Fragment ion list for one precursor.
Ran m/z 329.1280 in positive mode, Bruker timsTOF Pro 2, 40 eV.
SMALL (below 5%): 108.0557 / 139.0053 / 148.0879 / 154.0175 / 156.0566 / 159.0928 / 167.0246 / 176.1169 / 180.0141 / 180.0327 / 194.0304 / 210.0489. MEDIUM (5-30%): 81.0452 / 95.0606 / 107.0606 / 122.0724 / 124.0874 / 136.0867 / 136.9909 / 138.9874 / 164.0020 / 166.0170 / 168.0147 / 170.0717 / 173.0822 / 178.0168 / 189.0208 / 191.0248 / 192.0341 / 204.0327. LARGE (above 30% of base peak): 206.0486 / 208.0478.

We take [M+H]+, so the intact neutral weighs 329.1280 - 1.0073 = 328.1207 Da.
Accurate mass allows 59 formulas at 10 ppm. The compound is C16H17ClN6 (+1.2 ppm, 11 rings plus double bonds).
Fragment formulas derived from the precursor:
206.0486 C10H9ClN3+, loss of C6H9N3
191.0248 C9H6ClN3+, loss of C7H12N3
178.0168 C8H5ClN3+, loss of C8H13N3
166.0170 C7H5ClN3+, loss of C9H13N3
164.0020 C7H3ClN3+, loss of C9H15N3
136.9909 C6H2ClN2+, loss of C10H16N4
136.0867 C7H10N3+, loss of C9H8ClN3
124.0874 C6H10N3+, loss of C10H8ClN3
107.0606 C6H7N2+, loss of C10H11ClN4
Here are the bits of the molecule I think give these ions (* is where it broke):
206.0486 *C1CCN(c2ncc(C#N)cc2Cl)C1
191.0248 *CCN(C*)c1ncc(C#N)cc1Cl
136.9909 *c1ncc(C#N)cc1Cl
136.0867 *C(*)N(C)Cc1ncccn1
Compound: n1cccnc1CN(C)C1CCN(c2ncc(C#N)cc2Cl)C1; Formula: C16H17ClN6
